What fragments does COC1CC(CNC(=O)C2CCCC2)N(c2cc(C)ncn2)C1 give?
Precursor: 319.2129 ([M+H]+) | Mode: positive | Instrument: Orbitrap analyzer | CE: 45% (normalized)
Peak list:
high, 30-100%: 69.0697 174.1027 206.1290 223.1556. mid, 5-30%: 82.0650 84.0807 110.0711 134.0713 136.0505 163.0557 166.0975 191.1292 319.2135.
